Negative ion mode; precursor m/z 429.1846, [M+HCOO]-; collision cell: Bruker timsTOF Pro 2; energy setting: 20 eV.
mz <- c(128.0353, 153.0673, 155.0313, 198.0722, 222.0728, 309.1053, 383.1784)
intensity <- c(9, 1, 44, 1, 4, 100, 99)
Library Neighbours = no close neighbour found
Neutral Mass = 384.1861
Formula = C19H26F2N2O4
Fragments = 383.1784 C19H25F2N2O4-; 309.1053 C15H15F2N2O3-; 155.0313 C8H5F2O-
Smiles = CC(C)(C)OC(=O)NC(C)(C)C(=O)N1CCOC(c2ccc(F)c(F)c2)C1
